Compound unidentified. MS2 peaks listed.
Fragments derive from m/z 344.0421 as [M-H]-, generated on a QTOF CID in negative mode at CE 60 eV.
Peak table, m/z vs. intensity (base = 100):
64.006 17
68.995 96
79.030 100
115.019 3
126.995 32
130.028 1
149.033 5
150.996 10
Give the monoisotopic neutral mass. 345.0492
Annotate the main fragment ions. 149.033 C5H4F3N2-; 115.019 C8H3O-; 79.030 C4H3N2-; 68.995 CF3-
Neutral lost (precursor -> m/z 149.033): C9H6ClNO2
Based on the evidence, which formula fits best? C14H11ClF3N3O2
Double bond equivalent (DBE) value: 9
What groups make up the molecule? amide, benzene ring, pyrazole, trifluoromethyl, aryl chloride
Name: N-(7-chloro-2,3-dihydro-1-benzofuran-3-yl)-1-methyl-3-(trifluoromethyl)-1H-pyrazole-5-carboxamide
Annotated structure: Cn1nc(C(F)(F)F)cc1C(=O)NC1COc2c(Cl)cccc21
